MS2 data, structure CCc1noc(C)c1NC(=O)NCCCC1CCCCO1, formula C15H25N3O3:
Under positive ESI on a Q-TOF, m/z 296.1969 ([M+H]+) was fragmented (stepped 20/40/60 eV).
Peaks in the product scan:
high: 127.0869 110.0603
mid: 170.1182 296.1970 72.0445 86.0600 152.1073 85.0397
